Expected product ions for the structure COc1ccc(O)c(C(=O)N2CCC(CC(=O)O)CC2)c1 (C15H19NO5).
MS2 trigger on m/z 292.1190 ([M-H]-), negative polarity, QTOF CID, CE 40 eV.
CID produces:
277.0962;32 [C14H15NO5-]|259.0859;4 [C14H13NO4-]|233.1059;100 [C13H15NO3-]|232.0982;100 [C13H14NO3-]|230.0813;5 [C13H12NO3-]|216.1029;8 [C13H14NO2-]|
205.0739;8 [C11H11NO3-]|178.0505;19 [C9H8NO3-]|165.0435;14 [C8H7NO3-]|164.0352;15 [C8H6NO3-]|151.0279;20 [C7H5NO3-]|142.0878;37 [C7H12NO2-]|
136.0164;6 [C7H4O3-]|121.0296;13 [C7H5O2-]|109.0295;5 [C6H5O2-]|108.0220;23 [C6H4O2-]
CCS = 167.4
